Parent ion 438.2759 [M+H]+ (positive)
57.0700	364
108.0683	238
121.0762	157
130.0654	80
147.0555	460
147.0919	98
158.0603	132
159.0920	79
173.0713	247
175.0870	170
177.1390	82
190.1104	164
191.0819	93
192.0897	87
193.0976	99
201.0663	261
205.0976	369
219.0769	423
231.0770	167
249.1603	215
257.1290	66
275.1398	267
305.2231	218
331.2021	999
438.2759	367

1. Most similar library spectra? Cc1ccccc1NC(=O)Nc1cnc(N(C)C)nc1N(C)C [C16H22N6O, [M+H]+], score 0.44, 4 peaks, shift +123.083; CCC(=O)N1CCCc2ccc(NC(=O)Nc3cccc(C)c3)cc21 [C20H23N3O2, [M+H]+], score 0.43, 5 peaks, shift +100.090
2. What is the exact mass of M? 437.2678
3. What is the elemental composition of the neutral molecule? C26H35N3O3
4. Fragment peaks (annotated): 331.2021 C19H27N2O3+, 219.0769 C11H11N2O3+, 147.0555 C8H7N2O+
5. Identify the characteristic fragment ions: 57.0700 = butyl cation
6. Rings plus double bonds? 11
7. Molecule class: Benzene and substituted derivatives / N-phenylureas
8. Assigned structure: Cc1ccc(NC(=O)Nc2cc(C3CC3C(=O)O)ccc2N(CC(C)C)CC(C)C)cc1
9. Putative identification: IDO-IN-4
10. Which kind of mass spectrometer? Orbitrap ID-X
11. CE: stepped or merged NCE 20/30/60
